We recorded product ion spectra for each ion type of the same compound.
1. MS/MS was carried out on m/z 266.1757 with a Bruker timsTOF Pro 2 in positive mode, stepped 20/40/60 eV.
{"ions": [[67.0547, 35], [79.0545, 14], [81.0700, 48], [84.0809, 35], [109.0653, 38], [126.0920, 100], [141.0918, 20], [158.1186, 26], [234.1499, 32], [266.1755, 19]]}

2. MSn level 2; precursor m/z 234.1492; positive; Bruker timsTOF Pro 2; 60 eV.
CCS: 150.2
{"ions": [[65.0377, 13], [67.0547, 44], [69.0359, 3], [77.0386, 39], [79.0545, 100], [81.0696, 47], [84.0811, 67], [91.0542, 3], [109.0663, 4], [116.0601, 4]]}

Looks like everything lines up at 265.1684 from 266.1757 as [M+H]+, 265.1681 from 234.1492 as [M+H-CH3OH]+ neutral.
Best-fit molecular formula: C15H23NO3
Annotate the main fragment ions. from the [M+H-CH3OH]+ precursor, 84.0811 C5H10N+; 81.0696 C6H9+; 79.0545 C6H7+; 77.0386 C6H5+; 67.0547 C5H7+
SMILES: COC(=O)CC1(NC(=O)CC2C=CCC2)CCCC1
